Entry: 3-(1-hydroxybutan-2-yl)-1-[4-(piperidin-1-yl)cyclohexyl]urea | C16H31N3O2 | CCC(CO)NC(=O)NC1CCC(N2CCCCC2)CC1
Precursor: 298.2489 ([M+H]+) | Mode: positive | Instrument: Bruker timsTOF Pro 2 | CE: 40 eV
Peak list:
|| Product m/z || I || Annotation ||
|| 238.044 || 7 ||  ||
|| 229.100 || 6 ||  ||
|| 210.169 || 62 ||  ||
|| 210.161 || 48 || C11H20N3O+ ||
|| 209.166 || 43 || C12H21N2O+ ||
|| 98.097 || 54 || C6H12N+ ||
|| 90.092 || 100 || C4H12NO+ ||
|| 86.094 || 55 ||  ||
|| 81.070 || 94 || C6H9+ ||
